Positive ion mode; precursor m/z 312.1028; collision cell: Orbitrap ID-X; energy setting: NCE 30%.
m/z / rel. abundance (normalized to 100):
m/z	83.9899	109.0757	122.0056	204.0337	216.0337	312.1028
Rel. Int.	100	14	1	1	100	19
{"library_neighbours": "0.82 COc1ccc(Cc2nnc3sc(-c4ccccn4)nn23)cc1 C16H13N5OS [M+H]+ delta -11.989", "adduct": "[M+H]+", "formula": "C14H13N7S", "rdbe": "12", "smiles": "Cc1cc(C)n(Cc2nnc3sc(-c4ccncc4)nn23)n1"}
